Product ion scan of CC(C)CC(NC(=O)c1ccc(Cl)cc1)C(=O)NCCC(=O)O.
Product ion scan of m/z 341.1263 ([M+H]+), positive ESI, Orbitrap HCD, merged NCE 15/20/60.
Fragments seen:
- 30-100%: 252.079 224.084 138.994 90.055
- 0-5%: 129.010
